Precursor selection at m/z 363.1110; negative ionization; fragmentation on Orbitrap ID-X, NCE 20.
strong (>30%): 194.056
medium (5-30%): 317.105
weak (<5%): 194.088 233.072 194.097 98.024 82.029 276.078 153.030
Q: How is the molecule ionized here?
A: [M+HCOO]-
Q: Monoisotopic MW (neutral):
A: 318.1128
Q: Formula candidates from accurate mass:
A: C15H15FN4O3 (-0.1 ppm), C9H23ClN4O4S (-0.2 ppm), C12H24F2O3S2 (-2.2 ppm), C10H18F4N4OS (-3.0 ppm), C10H24ClFN4S2 (+4.1 ppm); 30 CHNOPSFCl formulas within 5 ppm
Q: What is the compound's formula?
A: C15H15FN4O3
Q: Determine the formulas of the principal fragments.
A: 317.105 C15H14FN4O3-; 194.056 C8H8N3O3-
Q: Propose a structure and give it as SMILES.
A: o1nc(C)nc1CNC(=O)C1CC(=O)N(c2ccc(F)cc2)C1
